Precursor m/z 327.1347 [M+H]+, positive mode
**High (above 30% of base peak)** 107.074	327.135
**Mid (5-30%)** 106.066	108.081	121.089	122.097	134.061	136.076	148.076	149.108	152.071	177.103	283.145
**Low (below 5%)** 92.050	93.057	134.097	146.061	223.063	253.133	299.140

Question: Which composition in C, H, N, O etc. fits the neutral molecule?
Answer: C18H18N2O4
Question: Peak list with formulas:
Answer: 283.145 C17H19N2O2+; 177.103 C10H13N2O+; 149.108 C9H13N2+; 148.076 C9H10NO+; 136.076 C8H10NO+; 108.081 C7H10N+; 107.074 C7H9N+; 106.066 C7H8N+
Question: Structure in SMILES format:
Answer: Cc1cc(C(=O)N2CCOc3ccccc3C2C(=O)O)cc(C)n1
Question: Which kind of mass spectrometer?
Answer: Bruker timsTOF Pro 2
Question: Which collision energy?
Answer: 20/40/60 eV combined
Question: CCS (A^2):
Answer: 180.3
